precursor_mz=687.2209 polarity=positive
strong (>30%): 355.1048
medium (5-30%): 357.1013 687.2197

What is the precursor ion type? [2M+Na]+. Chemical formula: C15H17ClN6O. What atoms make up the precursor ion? C30H34Cl2N12NaO2+. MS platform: Bruker timsTOF Pro 2. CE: 20 eV. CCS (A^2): 242.8.
